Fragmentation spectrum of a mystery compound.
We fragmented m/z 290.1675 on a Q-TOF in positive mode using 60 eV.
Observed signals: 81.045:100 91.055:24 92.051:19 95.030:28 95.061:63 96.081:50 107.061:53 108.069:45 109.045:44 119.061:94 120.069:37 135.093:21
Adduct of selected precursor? [M+H]+. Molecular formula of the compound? C16H20FN3O. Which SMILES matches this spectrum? Fc1cccc(OCCN2CCCC(c3ccn[nH]3)C2)c1.
